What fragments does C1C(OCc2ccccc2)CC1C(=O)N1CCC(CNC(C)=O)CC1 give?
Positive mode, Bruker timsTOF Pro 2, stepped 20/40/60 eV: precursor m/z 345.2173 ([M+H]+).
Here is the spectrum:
major: [91.0546	98.0972	237.1620]
moderate: [155.1180	94.0676	345.2135	79.0544	188.1464]
Ion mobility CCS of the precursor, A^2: 188.1
